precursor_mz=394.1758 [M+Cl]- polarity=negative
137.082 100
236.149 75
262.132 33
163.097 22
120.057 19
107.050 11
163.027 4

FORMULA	C17H25N7O2
FRAGMENTS	262.132 C12H16N5O2-; 163.097 C8H11N4-; 137.082 C6H9N4-; 120.057 C6H6N3-
SMILES	Cc1nccn1CC(=O)NC1CCOCC1Nc1cc(N(C)C)ncn1
INSTRUMENT	Bruker timsTOF Pro 2
COLLISION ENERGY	60 eV
CCS	196.2
